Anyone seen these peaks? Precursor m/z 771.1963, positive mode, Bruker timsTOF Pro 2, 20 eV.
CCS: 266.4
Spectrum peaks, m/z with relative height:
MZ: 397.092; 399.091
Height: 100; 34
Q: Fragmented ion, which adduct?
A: [2M+Na]+
Q: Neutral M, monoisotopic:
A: 374.1033
Q: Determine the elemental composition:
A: C19H19ClN2O4
Q: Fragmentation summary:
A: 397.092 C19H19ClN2NaO4+
